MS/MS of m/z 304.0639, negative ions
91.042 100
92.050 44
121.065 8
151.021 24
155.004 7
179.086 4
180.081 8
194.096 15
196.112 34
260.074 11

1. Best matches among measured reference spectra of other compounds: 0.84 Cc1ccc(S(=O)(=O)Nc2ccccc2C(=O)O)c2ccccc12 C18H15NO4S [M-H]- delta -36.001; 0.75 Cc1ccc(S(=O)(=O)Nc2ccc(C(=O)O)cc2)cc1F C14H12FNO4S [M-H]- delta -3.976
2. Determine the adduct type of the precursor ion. [M-H]-
3. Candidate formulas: C12H13F2NO6 (+0.3 ppm), C15H15NO4S (-3.3 ppm), C13H9F2N5O2 (-4.1 ppm), C7H17ClFN5O3S (-4.2 ppm); 27 CHNOPSFCl formulas within 5 ppm
4. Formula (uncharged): C15H15NO4S
5. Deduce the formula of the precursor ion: C15H14NO4S-
6. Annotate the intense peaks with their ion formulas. 151.021 C8H7OS-, 92.050 C6H6N-, 91.042 C6H5N-
7. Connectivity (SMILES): Cc1ccc(C)c(S(=O)(=O)Nc2ccccc2C(=O)O)c1
8. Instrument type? Orbitrap ID-X
9. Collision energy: 60% (normalized)
